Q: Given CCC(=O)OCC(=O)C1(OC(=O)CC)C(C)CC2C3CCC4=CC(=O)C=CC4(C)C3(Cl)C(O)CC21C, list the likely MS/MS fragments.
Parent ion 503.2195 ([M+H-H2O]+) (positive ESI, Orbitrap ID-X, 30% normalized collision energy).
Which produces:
MAJOR (>30%): 57.0333 [C3H5O+]
MODERATE (5-30%): 221.1535, 115.0389 [C5H7O3+]
